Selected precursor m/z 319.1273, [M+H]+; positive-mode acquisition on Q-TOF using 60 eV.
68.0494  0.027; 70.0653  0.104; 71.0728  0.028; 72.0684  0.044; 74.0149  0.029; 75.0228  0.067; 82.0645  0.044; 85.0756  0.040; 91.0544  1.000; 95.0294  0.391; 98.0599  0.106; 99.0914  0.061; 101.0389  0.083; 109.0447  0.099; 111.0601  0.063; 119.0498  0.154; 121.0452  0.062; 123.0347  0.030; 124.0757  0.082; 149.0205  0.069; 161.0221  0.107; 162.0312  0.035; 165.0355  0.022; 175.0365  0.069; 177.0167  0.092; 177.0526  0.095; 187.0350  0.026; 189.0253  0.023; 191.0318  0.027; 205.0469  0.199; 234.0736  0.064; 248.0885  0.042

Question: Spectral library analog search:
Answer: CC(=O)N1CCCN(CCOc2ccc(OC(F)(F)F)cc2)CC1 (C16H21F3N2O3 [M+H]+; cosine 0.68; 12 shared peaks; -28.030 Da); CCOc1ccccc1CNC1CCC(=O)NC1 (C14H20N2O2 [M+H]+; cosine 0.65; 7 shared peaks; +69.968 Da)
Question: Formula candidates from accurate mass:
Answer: C14H17F3N2O3 (+2.8 ppm), C8H20ClFN6O4 (-5.8 ppm), C9H24ClN4O4P (-7.4 ppm), C13H19FN2O6 (-8.5 ppm), C9H16ClFN10 (-10.0 ppm); 57 CHNOPSFCl formulas within 10 ppm
Question: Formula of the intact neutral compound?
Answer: C14H17F3N2O3
Question: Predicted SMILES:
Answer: O=C1CCN(CCOc2ccc(OC(F)(F)F)cc2)CCN1
